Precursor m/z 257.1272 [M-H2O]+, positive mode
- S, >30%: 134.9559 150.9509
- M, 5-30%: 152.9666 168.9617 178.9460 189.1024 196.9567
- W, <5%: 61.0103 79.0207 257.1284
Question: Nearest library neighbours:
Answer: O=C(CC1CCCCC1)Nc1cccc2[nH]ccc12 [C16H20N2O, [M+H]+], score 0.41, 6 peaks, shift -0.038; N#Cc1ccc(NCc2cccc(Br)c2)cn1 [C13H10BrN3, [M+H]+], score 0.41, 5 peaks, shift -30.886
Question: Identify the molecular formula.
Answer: C13H17N5O2
Question: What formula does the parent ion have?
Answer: C13H15N5O+
Question: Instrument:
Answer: Orbitrap ID-X
Question: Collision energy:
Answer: 30% (normalized)
